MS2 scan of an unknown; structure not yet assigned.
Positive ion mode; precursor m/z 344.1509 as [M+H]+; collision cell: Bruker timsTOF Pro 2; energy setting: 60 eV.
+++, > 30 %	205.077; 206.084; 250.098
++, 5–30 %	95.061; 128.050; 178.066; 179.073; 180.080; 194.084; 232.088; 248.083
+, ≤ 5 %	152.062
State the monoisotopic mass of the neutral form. 343.1433. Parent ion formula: C20H18N5O+. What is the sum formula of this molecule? C20H17N5O. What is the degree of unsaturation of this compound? 15. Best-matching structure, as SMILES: c1c(-c2ccncc2)nc2ccccc2c1C(=O)NCc1ccnn1C. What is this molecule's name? N-[(1-methyl-1H-pyrazol-5-yl)methyl]-2-(pyridin-4-yl)quinoline-4-carboxamide.
